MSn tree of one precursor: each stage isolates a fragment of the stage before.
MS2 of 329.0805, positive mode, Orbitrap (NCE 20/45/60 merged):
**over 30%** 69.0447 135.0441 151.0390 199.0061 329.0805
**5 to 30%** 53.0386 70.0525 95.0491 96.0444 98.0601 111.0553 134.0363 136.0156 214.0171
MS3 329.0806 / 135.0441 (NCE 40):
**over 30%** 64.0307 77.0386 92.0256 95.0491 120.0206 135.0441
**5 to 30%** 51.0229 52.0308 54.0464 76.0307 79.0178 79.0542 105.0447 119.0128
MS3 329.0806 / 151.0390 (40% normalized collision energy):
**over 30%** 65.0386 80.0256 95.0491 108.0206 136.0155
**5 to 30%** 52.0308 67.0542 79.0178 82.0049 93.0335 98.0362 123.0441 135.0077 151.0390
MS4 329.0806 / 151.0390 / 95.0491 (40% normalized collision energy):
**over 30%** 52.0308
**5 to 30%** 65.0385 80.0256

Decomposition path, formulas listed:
C13H17N2O6S+, minus C5H10N2O4S gives C8H7O2+
C13H17N2O6S+, minus C5H10N2O3S gives C8H7O3+, minus C2O2 gives C6H7O+
{"adduct": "[M+H]+", "formula": "C13H16N2O6S", "smiles": "COc1ccc(S(=O)(=O)NC2CC(=O)N(C)C2)cc1C(=O)O"}
